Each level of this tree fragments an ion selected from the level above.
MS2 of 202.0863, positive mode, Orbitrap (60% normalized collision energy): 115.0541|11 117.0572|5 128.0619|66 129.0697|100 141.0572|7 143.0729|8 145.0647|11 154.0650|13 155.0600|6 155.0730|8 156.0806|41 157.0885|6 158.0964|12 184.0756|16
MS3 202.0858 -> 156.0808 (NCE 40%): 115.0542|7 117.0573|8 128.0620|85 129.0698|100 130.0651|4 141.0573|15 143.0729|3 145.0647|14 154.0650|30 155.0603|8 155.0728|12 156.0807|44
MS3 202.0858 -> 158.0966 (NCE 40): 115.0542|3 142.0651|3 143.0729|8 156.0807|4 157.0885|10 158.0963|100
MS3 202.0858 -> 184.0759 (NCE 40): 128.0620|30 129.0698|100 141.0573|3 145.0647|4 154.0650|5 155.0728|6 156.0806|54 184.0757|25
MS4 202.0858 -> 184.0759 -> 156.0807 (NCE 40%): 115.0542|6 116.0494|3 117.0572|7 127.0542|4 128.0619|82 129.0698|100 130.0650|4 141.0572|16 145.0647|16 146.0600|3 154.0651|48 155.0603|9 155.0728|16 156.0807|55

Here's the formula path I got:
C12H12NO2+ -(CH2O2)-> C11H10N+
C12H12NO2+ -(CO2)-> C11H12N+
C12H12NO2+ -(H2O)-> C12H10NO+ -(CO)-> C11H10N+
1. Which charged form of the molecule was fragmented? [M+H]+
2. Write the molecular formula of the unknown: C12H11NO2
3. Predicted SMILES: c1ccc2nc(C)c(C(=O)O)c(C)c2c1
